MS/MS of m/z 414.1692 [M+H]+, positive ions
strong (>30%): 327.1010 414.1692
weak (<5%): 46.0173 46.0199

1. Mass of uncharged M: 413.1621
2. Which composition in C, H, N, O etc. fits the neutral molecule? C18H27N3O6S
3. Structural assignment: COc1ccc(S(=O)(=O)N2CCOCC2)cc1C(=O)NCCN1CCOCC1
4. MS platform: Orbitrap ID-X
5. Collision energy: 20% (normalized)
